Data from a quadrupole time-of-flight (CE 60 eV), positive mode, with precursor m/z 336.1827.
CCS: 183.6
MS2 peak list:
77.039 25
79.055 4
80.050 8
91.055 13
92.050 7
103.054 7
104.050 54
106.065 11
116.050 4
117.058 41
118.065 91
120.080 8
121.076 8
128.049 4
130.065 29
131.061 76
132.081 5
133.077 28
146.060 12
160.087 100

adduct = [M+H]+
formula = C19H21N5O
smiles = Cc1cc(C)c(C#N)c(NCC2CC(=O)N(C)C2c2cccnc2)n1
